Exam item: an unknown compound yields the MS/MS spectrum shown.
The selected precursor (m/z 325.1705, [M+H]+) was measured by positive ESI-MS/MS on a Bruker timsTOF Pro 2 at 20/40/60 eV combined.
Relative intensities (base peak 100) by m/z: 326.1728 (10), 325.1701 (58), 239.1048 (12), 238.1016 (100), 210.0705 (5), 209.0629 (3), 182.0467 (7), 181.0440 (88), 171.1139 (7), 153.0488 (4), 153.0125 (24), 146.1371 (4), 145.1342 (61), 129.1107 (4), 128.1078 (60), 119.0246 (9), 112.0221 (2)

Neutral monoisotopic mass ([M+H]+): 325.1705 - 1.0073 = 324.1632 Da
With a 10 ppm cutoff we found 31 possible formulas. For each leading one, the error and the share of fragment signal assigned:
C15H24N4O2S +3.8 ppm, 91%
C14H26ClFN2O3 +5.0 ppm, 89%
C13H26FN2O4P +5.6 ppm, 89%
C12H22F2N4O4 +7.1 ppm, 59%
Rather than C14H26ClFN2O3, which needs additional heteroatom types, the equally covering C15H24N4O2S is selected (+3.8 ppm, RDBE 6).
Fragment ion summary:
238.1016 C11H16N3OS+, loss of morpholine (C4H9NO)
181.0440 C8H9N2OS+, loss of C7H16N2O
153.0125 C6H5N2OS+, loss of C9H20N2O
145.1342 C7H17N2O+, loss of C8H8N2OS
128.1078 C7H14NO+, loss of C8H11N3OS
Fragment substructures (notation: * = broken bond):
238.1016 *CC(C)NC(=O)Nc1ccc(SCC)nc1
181.0440 *C(=O)Nc1ccc(SCC)nc1
153.0125 *Sc1ccc(NC(*)=O)cn1
145.1342 *NC(C)CN1CCOCC1
Identified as CCSc1ccc(NC(=O)NC(C)CN2CCOCC2)cn1 (molecular formula C15H24N4O2S).
